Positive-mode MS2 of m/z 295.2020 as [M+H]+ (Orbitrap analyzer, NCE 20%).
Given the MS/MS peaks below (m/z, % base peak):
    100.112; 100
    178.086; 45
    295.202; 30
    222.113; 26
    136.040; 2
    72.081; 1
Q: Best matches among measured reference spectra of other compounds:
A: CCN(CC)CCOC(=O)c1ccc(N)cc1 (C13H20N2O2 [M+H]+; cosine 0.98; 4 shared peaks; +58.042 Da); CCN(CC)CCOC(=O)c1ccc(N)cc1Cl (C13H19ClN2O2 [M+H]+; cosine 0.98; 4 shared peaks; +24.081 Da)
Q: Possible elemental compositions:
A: C9H26N8OS (-1.0 ppm), C16H26N2O3 (+1.3 ppm), C14H28F2N2S (+2.0 ppm), C10H27N6O2P (+4.8 ppm), C15H31ClO3 (-4.9 ppm); 8 CHNOPSFCl formulas within 5 ppm
Q: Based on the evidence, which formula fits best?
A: C16H26N2O3
Q: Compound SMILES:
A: CCCOc1ccc(C(=O)OCCN(CC)CC)cc1N
Q: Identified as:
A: proparacaine
